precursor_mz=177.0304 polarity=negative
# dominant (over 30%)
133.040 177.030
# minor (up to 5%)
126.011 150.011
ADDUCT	[M-H]-
FORMULA	C8H6N2O3
RDBE	7
INSTRUMENT	Orbitrap ID-X
COLLISION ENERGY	20% (normalized)
